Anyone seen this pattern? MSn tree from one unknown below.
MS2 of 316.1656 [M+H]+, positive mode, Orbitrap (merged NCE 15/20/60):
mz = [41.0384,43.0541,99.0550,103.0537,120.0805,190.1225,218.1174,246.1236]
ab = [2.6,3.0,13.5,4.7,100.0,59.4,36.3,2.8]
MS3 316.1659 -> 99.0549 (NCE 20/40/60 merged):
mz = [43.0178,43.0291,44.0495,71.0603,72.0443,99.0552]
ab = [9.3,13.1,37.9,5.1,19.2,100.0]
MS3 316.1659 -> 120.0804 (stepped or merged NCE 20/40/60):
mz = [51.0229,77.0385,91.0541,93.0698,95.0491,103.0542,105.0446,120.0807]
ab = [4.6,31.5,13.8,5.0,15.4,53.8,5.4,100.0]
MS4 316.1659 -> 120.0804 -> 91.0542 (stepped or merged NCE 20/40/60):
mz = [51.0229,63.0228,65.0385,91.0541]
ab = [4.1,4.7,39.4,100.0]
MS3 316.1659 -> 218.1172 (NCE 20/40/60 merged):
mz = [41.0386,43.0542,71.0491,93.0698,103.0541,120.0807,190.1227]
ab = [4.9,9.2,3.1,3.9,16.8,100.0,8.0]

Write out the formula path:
C17H22N3O3+ -(C13H15NO2)-> C4H7N2O+
C17H22N3O3+ -(C9H12N2O3)-> C8H10N+ -(CH3N)-> C7H7+
C17H22N3O3+ -(C4H6N2O)-> C13H16NO2+
formula	C17H21N3O3
smiles	Cc1cc(NC(=O)C(Cc2ccccc2)NC(=O)C(C)C)no1
